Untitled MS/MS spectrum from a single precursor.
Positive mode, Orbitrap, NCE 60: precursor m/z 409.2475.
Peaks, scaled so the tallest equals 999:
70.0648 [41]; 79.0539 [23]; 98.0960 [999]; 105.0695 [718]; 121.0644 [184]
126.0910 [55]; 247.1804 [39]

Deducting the [M+H]+ adduct from the precursor gives 409.2475 - 1.0073 = 408.2402 Da.
Elemental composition C25H32N2O3 (-2.6 ppm, RDBE 11), picked from 29 formulas within 5 ppm.
Major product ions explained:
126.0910 C7H12NO+, loss of C18H21NO2
121.0644 C8H9O+, loss of C17H24N2O2; methoxybenzyl
105.0695 C8H9+, loss of C17H24N2O3
98.0960 C6H12N+, loss of C19H21NO3
70.0648 C4H8N+, loss of C21H25NO3
These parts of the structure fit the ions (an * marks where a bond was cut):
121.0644 *Cc1ccc(OC)cc1
105.0695 *Cc1ccccc1C
98.0960 *N1CCCC(*)(C)C1
Output: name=1-[3-(4-METHOXYPHENYL)PROPANOYL]-3-METHYL-N-[(2-METHYLPHENYL)METHYL]PIPERIDINE-3-CARBOXAMIDE; formula=C25H32N2O3; smiles=COc1ccc(CCC(=O)N2CCCC(C)(C(=O)NCc3ccccc3C)C2)cc1
